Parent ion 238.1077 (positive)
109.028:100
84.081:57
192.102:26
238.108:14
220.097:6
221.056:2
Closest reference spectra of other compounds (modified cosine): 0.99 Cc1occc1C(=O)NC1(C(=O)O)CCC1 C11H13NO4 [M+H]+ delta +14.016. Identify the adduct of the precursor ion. [M+H]+. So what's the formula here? C12H15NO4. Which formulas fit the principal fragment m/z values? 220.097 C12H14NO3+; 192.102 C11H14NO2+; 109.028 C6H5O2+; 84.081 C5H10N+. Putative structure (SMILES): O=C(O)C1(NC(=O)c2ccoc2C)CCCC1. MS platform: Orbitrap ID-X. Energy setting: NCE 15.
